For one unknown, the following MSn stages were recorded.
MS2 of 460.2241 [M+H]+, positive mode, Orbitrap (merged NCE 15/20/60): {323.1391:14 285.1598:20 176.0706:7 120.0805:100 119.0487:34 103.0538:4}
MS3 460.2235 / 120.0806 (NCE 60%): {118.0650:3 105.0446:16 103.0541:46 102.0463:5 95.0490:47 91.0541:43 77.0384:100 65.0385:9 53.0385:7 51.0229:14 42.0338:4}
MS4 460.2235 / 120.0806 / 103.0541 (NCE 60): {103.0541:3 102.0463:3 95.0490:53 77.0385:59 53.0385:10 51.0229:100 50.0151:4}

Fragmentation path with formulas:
C27H30N3O4+, minus C19H20N2O4 gives C8H10N+, minus H3N gives C8H7+
{"formula": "C27H29N3O4", "smiles": "CCOc1ccc(NC(=O)C(Cc2ccccc2)NC(=O)CNC(=O)c2ccc(C)cc2)cc1"}
